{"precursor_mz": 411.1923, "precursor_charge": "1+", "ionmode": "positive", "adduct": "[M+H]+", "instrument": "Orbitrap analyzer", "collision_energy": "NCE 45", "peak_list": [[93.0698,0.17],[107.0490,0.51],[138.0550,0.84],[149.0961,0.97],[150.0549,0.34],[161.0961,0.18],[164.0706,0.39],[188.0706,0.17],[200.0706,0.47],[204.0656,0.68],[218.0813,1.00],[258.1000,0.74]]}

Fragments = 258.1000 C14H14N2O3+, 218.0813 C12H12NO3+, 204.0656 C11H10NO3+, 200.0706 C12H10NO2+, 164.0706 C9H10NO2+, 149.0961 C10H13O+, 138.0550 C7H8NO2+, 107.0490 C7H7O+
Formula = C23H26N2O5
Rdbe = 12
Smiles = c1cc(N2CC(CNC(=O)COc3ccc(C(C)C)cc3)CC2=O)cc2c1OCO2
